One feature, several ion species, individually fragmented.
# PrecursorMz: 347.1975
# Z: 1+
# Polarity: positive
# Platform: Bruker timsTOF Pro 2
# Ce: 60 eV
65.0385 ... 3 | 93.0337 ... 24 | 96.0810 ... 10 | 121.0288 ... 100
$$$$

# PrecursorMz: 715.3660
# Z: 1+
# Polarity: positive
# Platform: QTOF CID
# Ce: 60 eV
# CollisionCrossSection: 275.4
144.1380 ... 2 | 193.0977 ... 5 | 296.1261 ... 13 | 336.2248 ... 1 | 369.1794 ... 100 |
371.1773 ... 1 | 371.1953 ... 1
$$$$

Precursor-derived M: 346.1902 from 347.1975 as [M+H]+, 346.1884 from 715.3660 as [2M+Na]+.
Which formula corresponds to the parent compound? C19H26N2O4. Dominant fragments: from the [M+H]+ precursor, 121.0288 C7H5O2+; 96.0810 C6H10N+; 93.0337 C6H5O+; 65.0385 C5H5+. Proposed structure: CNC(=O)CC1(O)CCCN(C(=O)c2ccc(OC3CCC3)cc2)C1.
